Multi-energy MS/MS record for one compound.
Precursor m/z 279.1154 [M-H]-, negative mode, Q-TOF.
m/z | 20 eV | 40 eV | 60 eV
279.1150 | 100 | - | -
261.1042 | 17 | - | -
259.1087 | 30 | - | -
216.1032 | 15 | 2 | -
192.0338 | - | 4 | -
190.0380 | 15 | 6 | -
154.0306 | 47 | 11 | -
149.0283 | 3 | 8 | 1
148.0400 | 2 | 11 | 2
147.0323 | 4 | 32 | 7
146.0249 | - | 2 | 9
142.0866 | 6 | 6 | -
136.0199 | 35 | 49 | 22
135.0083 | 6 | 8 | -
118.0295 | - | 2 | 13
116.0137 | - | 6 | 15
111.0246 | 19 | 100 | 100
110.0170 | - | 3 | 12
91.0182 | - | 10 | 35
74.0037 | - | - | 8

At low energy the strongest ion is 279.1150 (C14H16FN2O3-), but at high energy 111.0246 (C6H4FO-) outgrows it.
{"fragments": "261.1042 C14H14FN2O2-; 259.1087 C14H15N2O3-; 216.1032 C13H14NO2-; 190.0380 C9H6N2O3-; 154.0306 C7H5FNO2-; 148.0400 C8H6NO2-; 147.0323 C8H5NO2-; 136.0199 C7H3FNO-", "formula": "C14H17FN2O3", "name": "2-[N-cyclopentyl-1-(2-fluoro-6-hydroxyphenyl)formamido]acetamide", "smiles": "NC(=O)CN(C(=O)c1c(O)cccc1F)C1CCCC1"}
